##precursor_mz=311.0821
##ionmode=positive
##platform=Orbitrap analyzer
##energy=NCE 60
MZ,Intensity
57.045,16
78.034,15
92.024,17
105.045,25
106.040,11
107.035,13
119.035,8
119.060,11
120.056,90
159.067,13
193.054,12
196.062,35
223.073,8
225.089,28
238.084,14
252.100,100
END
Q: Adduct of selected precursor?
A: [M+H]+
Q: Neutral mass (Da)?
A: 310.0749
Q: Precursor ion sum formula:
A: C13H11N8S+
Q: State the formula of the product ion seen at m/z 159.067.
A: C8H7N4+
Q: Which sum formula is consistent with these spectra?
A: C13H10N8S
Q: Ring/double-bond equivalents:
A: 13
Q: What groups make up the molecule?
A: aniline nitrogen; nitrile; pyridine; pyrimidine
Q: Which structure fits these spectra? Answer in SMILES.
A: Cn1c(Sc2ncc(C#N)c(N)n2)nnc1-c1ccncc1
